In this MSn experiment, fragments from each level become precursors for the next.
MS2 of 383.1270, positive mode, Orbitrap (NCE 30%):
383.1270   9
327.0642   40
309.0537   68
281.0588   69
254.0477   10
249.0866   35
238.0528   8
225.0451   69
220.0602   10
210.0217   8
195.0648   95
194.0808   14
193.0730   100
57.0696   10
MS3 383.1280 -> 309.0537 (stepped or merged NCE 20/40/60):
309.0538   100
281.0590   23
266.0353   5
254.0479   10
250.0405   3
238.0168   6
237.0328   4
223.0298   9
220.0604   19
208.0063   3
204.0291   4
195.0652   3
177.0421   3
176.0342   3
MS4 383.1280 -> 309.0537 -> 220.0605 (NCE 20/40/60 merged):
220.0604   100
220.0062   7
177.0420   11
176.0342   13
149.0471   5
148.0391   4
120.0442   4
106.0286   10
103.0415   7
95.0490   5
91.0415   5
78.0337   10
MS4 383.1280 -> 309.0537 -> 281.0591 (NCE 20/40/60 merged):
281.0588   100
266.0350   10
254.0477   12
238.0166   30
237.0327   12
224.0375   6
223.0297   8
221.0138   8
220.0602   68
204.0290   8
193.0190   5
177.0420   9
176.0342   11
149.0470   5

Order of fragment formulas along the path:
C17H23N2O6S+ -(C4H10O)-> C13H13N2O5S+ -(C2H3NOS)-> C11H10NO4+
C17H23N2O6S+ -(C4H10O)-> C13H13N2O5S+ -(CO)-> C12H13N2O4S+
adduct	[M+H]+
formula	C17H22N2O6S
smiles	CCCCOC(=O)CSc1nnc(-c2cc(OC)c(OC)c(OC)c2)o1
